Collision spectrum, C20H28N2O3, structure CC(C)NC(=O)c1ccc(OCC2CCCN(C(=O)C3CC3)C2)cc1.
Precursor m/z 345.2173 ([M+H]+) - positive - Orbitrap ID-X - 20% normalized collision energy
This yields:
| m/z | intensidade | atribuição |
| :--- | :--- | :--- |
| 166.122 | 100 | C10H16NO+ |
| 286.144 | 24 | C17H20NO3+ |
| 304.154 | 36 |  |
| 345.217 | 13 | C20H29N2O3+ |
